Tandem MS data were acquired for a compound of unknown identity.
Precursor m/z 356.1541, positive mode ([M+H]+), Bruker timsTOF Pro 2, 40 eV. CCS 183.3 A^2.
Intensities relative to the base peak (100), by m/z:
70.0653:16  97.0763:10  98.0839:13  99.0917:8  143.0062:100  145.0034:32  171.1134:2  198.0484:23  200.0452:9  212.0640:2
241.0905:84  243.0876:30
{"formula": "C17H23ClFN3O2", "smiles": "O=C(CN1CCN(Cc2ccc(F)cc2Cl)CC1)N1CCOCC1"}
